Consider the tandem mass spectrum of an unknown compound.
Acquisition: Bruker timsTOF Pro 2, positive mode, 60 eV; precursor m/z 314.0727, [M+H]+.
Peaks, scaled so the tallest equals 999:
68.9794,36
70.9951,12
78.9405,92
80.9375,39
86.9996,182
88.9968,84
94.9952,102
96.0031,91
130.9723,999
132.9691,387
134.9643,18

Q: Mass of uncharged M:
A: 313.0652
Q: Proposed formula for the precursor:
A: C13H17ClN3O2S+
Q: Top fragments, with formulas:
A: 130.9723 C5H4ClS+, 96.0031 C5H4S+, 94.9952 C5H3S+
Q: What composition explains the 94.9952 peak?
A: C5H3S+
Q: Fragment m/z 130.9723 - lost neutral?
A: C8H13N3O2
Q: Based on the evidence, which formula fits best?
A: C13H16ClN3O2S
Q: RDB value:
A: 7
Q: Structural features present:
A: amide, tertiary amine, thiophene, aryl chloride
Q: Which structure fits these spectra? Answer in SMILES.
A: c1c(C)noc1NC(=O)C(C)N(C)Cc1ccc(Cl)s1
